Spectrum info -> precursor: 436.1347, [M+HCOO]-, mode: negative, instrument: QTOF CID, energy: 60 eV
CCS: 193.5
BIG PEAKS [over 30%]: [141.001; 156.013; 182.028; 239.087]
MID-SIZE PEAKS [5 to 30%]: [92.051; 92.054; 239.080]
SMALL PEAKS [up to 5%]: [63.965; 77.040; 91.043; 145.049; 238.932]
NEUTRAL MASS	391.1366
FORMULA	C19H22FN3O3S
RDBE	10
SMILES	O=C(NCc1cccc(F)c1)N1CCCN(S(=O)(=O)c2ccccc2)CC1
NAME	4-(benzenesulfonyl)-N-[(3-fluorophenyl)methyl]-1,4-diazepane-1-carboxamide
